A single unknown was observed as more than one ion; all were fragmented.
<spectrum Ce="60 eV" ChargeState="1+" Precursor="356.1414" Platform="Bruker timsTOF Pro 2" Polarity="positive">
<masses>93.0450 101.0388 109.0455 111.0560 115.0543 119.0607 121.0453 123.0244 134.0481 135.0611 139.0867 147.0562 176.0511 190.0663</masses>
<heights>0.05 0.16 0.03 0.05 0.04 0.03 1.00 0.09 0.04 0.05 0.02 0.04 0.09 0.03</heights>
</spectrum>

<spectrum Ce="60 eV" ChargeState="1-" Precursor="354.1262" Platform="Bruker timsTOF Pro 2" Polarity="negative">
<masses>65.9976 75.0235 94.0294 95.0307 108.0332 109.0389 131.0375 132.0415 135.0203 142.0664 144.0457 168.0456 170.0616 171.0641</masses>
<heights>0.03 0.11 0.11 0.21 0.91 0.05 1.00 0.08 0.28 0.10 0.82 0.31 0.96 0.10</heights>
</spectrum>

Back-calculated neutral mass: 355.1341 from 356.1414 as [M+H]+, 355.1335 from 354.1262 as [M-H]-.
- Which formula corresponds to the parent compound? C19H18FN3O3
- Annotated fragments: from the [M-H]- precursor, 170.0616 C11H8NO-, 168.0456 C11H6NO-, 144.0457 C9H6NO-, 135.0203 C6H3N2O2-, 108.0332 C5H4N2O-
- Elucidated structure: CCn1cc(NC(=O)CCc2ncc(-c3ccccc3F)o2)ccc1=O
